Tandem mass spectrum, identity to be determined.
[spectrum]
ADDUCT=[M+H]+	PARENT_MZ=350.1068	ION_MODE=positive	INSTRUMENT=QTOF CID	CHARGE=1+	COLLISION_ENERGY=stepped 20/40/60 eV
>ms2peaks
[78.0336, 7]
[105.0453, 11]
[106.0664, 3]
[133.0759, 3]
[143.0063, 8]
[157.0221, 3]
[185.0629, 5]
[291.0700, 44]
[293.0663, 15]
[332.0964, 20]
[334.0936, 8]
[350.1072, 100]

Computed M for [M+H]+: 350.1068 - 1.0073 = 349.0995
The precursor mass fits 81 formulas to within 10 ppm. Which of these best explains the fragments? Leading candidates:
C17H17ClFN3O2 +0.5 ppm, 78%
C18H15N5OS -0.6 ppm, 67%
C12H14F3N5O4 -0.8 ppm, 78%
C16H17FN3O3P +1.1 ppm, 76%
C15H13F2N5O3 +2.5 ppm, 69%
Both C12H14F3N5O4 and C17H17ClFN3O2 rationalize the MS/MS pattern to the same extent, and the correct formula is C17H17ClFN3O2 (+0.5 ppm, RDBE 10).
Top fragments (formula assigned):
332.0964 C17H16ClFN3O+, loss of water (H2O)
291.0700 C15H13ClFN2O+, loss of C2H5NO
157.0221 C8H7ClF+, loss of C9H11N3O2
143.0063 C7H5ClF+, loss of C10H13N3O2
105.0453 C6H5N2+, loss of C11H13ClFNO2
78.0336 C5H4N+, loss of C12H14ClFN2O2
Explained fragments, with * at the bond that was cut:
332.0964 *CCN(CC(*)c1ccc(F)c(Cl)c1)c1ccnc(C(=O)NC)c1
291.0700 *c1cc(N2CCOC(c3ccc(F)c(Cl)c3)C2)ccn1
157.0221 *CC(*)c1ccc(F)c(Cl)c1
143.0063 *C(*)c1ccc(F)c(Cl)c1
This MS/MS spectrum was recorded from CNC(=O)c1cc(N2CCOC(c3ccc(F)c(Cl)c3)C2)ccn1, which has the formula C17H17ClFN3O2.
